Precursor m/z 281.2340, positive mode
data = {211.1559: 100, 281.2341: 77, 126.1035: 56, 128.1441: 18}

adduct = [M+H]+
formula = C15H28N4O
groups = amide; tertiary amine; pyrazole
smiles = CCN(CC(=O)Nc1c(C)nn(C)c1C)C(C)C(C)C
instrument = Bruker timsTOF Pro 2
collision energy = 20 eV
ccs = 168.5
